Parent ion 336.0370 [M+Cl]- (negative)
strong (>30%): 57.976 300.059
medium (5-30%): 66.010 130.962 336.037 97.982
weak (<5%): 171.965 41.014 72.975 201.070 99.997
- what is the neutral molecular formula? C10H15N5O2S2
- What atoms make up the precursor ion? C10H15ClN5O2S2-
- What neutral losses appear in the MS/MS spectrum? ClH (hydrogen chloride) to 300.059
- Groups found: amide; thioether; piperidine
- Structure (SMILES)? NC(=O)C1CCN(C(=O)CSc2nnc(N)s2)CC1
- Which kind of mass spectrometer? Orbitrap ID-X, MSn scans merged into one pseudo-MS2
- Collision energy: stepped or merged NCE 15/20/40/60
